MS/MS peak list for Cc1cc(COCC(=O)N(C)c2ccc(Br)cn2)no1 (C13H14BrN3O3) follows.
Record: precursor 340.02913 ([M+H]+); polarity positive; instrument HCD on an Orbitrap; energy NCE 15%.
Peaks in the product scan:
s > 30 %:
226.98151 [C8H8BrN2O+]
m 5–30 %:
126.05487 [C6H8NO2+], 154.04980 [C7H8NO3+]
